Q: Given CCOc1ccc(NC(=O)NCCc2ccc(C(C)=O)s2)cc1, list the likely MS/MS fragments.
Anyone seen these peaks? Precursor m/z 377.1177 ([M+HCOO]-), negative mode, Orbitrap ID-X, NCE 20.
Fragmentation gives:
High (30-100%): 44.9976. Mid (5-30%): 41.9980 [CNO-], 179.0816. Low (0-5%): 139.0215.
